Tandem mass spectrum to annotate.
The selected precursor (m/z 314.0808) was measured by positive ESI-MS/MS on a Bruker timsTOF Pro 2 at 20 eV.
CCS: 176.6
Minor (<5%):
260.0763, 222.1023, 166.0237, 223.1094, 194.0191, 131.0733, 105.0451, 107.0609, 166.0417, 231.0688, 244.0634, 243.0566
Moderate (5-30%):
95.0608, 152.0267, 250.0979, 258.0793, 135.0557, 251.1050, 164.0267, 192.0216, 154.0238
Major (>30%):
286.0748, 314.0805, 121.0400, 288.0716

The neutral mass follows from [M+H]+ as 314.0808 - 1.0073 = 313.0735 Da.
Accurate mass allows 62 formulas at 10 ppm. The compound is C15H12ClN5O (+1.6 ppm, 12 rings plus double bonds).
Product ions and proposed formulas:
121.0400 C6H5N2O+, loss of C9H8ClN3
95.0608 C5H7N2+, loss of C10H6ClN3O
This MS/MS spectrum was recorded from Cc1c(C(=O)Nc2ccncc2)nnn1-c1ccccc1Cl, which has the formula C15H12ClN5O.
